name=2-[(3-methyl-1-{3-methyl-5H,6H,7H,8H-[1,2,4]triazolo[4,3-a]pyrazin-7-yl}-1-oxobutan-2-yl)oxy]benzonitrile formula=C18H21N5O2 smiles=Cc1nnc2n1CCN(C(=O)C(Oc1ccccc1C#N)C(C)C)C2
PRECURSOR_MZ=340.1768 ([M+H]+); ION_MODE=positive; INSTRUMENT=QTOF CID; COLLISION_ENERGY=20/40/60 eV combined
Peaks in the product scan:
+++ (>30%): [137.083, 340.178]
++ (5-30%): [110.072, 139.098, 207.125, 222.148]
+ (<5%): [96.056, 97.064, 221.141]
